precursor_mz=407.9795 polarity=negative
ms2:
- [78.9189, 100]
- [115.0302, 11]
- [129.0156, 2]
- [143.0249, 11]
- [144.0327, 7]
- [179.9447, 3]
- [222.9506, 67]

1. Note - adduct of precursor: [M-H]-
2. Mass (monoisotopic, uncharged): 408.9874
3. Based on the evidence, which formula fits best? C16H10BrF2N3O3
4. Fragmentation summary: 222.9506 C8H4BrN2O-, 144.0327 C8H4N2O-, 143.0249 C8H3N2O-, 115.0302 C7H3N2-, 78.9189 Br-
5. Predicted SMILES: O=C(NCc1noc(-c2cccc(Br)c2)n1)c1c(O)cc(F)cc1F
6. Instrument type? Bruker timsTOF Pro 2
7. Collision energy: 60 eV
8. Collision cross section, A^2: 188.6
